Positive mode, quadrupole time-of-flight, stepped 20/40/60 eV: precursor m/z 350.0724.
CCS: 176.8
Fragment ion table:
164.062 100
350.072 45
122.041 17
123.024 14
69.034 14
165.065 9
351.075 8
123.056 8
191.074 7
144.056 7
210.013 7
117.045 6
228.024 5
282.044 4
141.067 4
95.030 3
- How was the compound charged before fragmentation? [M+H]+
- What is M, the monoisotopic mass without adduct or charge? 349.0645
- Write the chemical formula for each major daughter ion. 282.044 C13H8N5OS+; 228.024 C8H7FN3O2S+; 210.013 C8H5FN3OS+; 164.062 C8H7FN3+; 123.056 C6H7N2O+; 95.030 C6H4F+
- Fragment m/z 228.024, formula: C8H7FN3O2S+
- Proposed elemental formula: C14H12FN5O3S
- RDBE: 11
- Suggested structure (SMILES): O=S(=O)(Cc1noc(C2CC2)n1)c1nnc(-c2ccccc2F)[nH]1
